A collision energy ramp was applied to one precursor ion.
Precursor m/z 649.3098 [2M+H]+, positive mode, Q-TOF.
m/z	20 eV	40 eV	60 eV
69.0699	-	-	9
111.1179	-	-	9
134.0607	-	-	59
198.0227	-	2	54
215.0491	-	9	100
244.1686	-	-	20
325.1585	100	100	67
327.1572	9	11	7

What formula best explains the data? C16H24N2O3S
Write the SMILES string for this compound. Cc1ccc(S(N)(=O)=O)c(C(=O)NC2CCC(C)(C)CC2)c1
